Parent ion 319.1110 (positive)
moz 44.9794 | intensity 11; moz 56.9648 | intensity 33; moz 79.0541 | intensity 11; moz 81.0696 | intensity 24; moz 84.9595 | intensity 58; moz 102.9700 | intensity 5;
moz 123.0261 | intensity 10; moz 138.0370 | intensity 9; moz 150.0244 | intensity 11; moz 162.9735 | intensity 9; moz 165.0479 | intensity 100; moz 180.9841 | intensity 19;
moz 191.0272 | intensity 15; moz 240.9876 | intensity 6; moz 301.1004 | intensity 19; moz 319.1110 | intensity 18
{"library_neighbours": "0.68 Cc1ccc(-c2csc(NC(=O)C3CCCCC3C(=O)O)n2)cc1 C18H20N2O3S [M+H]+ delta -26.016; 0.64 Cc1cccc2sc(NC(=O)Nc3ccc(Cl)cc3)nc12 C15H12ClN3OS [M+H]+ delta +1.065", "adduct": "[M+H]+", "candidate_formulas": "C16H18N2O3S (-0.3 ppm), C14H20F2N2S2 (+0.4 ppm), C8H20ClFN6O2S (-1.2 ppm), C13H22ClF3OS (+1.7 ppm); 33 CHNOPSFCl formulas within 5 ppm", "formula": "C16H18N2O3S", "fragments": "301.1004 C16H17N2O2S+; 165.0479 C8H9N2S+; 81.0696 C6H9+", "smiles": "Cc1cccc2sc(NC(=O)C3CCCCC3C(=O)O)nc12", "instrument": "Orbitrap ID-X, MSn scans merged into one pseudo-MS2", "collision_energy": "merged NCE 20/30/40/60"}
